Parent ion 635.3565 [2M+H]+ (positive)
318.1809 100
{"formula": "C17H23N3O3", "instrument": "Bruker timsTOF Pro 2", "collision_energy": "20 eV", "ccs": "208.4"}
